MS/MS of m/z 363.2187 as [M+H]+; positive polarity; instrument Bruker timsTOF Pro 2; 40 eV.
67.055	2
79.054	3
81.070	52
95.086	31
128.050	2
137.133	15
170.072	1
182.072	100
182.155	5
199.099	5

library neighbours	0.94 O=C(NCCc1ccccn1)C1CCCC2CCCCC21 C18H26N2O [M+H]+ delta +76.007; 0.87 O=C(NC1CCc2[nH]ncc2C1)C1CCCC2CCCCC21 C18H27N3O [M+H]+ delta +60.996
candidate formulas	C22H26N4O (+2.1 ppm), C20H36Cl2O (-8.0 ppm), C22H31FOS (+9.5 ppm); 36 CHNOPSFCl formulas within 10 ppm
formula	C22H26N4O
smiles	N#Cc1cccc(-c2c[nH]c(CNC(=O)C3CCC4CCCCC4C3)n2)c1
